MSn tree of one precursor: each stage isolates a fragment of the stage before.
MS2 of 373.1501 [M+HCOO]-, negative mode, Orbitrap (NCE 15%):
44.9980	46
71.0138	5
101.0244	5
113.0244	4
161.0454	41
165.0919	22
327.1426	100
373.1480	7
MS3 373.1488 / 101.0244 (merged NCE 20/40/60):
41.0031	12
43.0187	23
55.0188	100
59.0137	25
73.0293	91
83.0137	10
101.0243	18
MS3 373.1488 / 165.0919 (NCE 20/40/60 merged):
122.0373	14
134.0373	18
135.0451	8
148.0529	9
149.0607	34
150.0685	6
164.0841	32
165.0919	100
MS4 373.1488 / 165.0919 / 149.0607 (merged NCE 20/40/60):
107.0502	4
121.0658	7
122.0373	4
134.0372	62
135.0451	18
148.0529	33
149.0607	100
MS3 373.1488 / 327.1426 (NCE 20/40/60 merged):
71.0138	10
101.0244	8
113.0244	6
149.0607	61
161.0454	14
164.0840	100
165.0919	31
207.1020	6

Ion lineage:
C17H25O9-, minus C13H20O6 gives C4H5O3-
C17H25O9-, minus C7H12O7 gives C10H13O2-, minus CH4 gives C9H9O2-
C17H25O9-, minus CH2O2 gives C16H23O7-
Suggest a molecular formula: C16H24O7. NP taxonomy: Terpenoids > Monoterpenoids. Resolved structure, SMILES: Cc1cc(O)c(C(C)C)cc1OC1OC(CO)C(O)C(O)C1O. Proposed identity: Zataroside B.
